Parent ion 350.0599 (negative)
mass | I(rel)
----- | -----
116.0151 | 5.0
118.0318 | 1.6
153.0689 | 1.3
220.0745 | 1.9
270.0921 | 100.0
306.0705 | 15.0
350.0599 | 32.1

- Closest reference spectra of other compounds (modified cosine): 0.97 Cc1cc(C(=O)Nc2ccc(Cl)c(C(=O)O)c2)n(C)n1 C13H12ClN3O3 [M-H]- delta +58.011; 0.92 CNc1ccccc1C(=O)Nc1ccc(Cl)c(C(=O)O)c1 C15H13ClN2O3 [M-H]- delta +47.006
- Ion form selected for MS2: [M-H]-
- Exact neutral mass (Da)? 351.0662
- Possible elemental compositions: C20H14ClNO3 (+2.7 ppm), C9H16ClF2N3O7 (+7.7 ppm), C10H9F4N7O3 (-8.9 ppm), C11H21F3NO2PS2 (-9.0 ppm); 114 CHNOPSFCl formulas within 10 ppm
- From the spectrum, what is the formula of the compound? C20H14ClNO3
- Product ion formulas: 306.0705 C19H13ClNO-, 270.0921 C19H12NO-, 116.0151 C7H2NO-
- DBE: 14
- SMILES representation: O=C(O)c1cc(NC(=O)c2ccccc2-c2ccccc2)ccc1Cl
- Instrument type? Bruker timsTOF Pro 2
- Collision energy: 20/40/60 eV combined
- CCS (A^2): 180.8
